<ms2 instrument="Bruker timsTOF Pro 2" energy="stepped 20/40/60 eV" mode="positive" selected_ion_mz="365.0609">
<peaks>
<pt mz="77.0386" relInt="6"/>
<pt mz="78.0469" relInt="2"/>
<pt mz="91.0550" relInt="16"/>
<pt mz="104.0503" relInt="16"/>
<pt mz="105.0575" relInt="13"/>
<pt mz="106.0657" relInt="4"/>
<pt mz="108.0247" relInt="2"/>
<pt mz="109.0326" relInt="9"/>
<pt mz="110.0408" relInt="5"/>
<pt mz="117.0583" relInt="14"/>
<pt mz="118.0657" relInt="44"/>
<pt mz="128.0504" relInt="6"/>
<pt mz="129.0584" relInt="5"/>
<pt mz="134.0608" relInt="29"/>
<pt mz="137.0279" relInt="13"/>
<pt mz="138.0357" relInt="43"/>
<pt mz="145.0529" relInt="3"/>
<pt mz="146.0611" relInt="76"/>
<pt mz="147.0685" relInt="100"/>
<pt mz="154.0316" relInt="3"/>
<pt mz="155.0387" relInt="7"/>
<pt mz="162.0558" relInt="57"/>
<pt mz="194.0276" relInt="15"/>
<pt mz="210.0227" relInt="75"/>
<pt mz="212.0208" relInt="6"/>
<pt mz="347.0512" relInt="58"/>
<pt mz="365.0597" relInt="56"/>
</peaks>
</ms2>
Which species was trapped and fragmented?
[M+H]+
Anyone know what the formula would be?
C16H13FN2O5S
Which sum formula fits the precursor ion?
C16H14FN2O5S+
Which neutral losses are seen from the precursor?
H2O (water) to 347.0512
SMILES:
O=C1CCc2cc(S(=O)(=O)Nc3cc(C(=O)O)ccc3F)ccc2N1
